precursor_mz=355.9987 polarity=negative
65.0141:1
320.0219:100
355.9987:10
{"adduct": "[M-H]-", "neutral_mass": "357.0072", "formula": "C17H9Cl2N3O2", "smiles": "N#CC(=C(O)c1ccc(Cl)cc1Cl)c1nc2ccccc2c(=O)[nH]1", "name": "Ciliobrevin A", "instrument": "Orbitrap ID-X", "collision_energy": "NCE 30%"}
